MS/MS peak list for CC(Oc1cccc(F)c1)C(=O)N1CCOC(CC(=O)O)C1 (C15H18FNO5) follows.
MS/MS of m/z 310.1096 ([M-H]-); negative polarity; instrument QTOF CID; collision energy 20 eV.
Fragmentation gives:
(183.0464, 1000);(310.1097, 999) C15H17FNO5-;(111.0248, 841) C6H4FO-;(165.0352, 130) C9H6FO2-;(89.0244, 95) C3H5O3-
Ion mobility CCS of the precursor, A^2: 181.0
